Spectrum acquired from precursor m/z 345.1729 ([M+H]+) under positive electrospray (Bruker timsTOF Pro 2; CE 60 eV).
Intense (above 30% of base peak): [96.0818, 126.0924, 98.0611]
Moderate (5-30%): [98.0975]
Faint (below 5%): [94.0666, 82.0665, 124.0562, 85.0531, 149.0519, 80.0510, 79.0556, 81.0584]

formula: C18H21FN4O2
rdbe: 10
smiles: Cc1cc(NC(=O)CN2CCOCC23CC3)n(-c2ccc(F)cc2)n1
name: N-[1-(4-fluorophenyl)-3-methyl-1H-pyrazol-5-yl]-2-{7-oxa-4-azaspiro[2.5]octan-4-yl}acetamide
